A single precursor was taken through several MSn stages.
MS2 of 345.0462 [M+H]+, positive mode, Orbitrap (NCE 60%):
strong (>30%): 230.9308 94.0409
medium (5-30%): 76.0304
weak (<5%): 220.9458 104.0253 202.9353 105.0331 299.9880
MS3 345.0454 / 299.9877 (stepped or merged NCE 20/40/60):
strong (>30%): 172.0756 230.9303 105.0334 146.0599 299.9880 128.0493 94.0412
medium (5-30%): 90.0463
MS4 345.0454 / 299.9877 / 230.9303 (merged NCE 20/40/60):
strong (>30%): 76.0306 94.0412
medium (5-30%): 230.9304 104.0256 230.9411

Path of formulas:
C13H18IN2O+, minus C2H7N gives C11H11INO+, minus C4H7N gives C7H4IO+
{"formula": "C13H17IN2O", "smiles": "CCN1CCN(C(=O)c2ccccc2I)CC1"}
